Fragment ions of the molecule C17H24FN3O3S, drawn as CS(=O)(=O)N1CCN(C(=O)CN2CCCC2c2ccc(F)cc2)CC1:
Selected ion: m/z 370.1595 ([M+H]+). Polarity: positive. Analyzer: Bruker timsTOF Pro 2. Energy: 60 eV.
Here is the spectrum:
68.050 2
83.029 4
85.076 2
109.045 100
121.045 3
128.063 3
129.070 9
133.046 2
134.053 10
146.053 2
147.061 6
149.077 46
178.103 3
CCS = 180.0
